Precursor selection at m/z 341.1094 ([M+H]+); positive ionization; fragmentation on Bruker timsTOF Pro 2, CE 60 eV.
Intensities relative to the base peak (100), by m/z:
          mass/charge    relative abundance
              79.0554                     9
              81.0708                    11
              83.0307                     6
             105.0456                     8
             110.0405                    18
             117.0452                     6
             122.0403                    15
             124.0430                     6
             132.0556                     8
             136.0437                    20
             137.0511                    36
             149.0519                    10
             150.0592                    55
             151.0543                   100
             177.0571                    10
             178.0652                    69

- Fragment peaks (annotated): 177.0571 C8H6FN4+, 150.0592 C5H12NO2S+, 136.0437 C4H10NO2S+, 124.0430 C3H10NO2S+, 110.0405 C6H5FN+, 81.0708 C6H9+
- m/z 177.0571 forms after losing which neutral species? C6H12O3S
- Chemical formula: C14H17FN4O3S
- Rings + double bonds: 8
- Structure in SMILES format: O=S(=O)(CC1CCCCO1)Nc1ccc(F)c(-c2nc[nH]n2)c1
